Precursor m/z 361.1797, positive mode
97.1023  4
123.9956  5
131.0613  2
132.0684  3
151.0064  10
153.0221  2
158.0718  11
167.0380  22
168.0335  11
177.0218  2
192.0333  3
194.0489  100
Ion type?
[M+H]+
Chemical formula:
C19H25ClN4O
Assigned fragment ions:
194.0489 C9H9ClN3+, 168.0335 C7H7ClN3+, 167.0380 C8H8ClN2+, 158.0718 C9H8N3+, 151.0064 C7H4ClN2+
Which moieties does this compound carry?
amide, nitrile, pyridine, piperazine, aryl chloride
SMILES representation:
Cc1nc(N2CCN(C(=O)CC3CCCCC3)CC2)c(Cl)cc1C#N
Which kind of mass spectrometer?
Bruker timsTOF Pro 2
CE:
60 eV
Collision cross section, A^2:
190.1
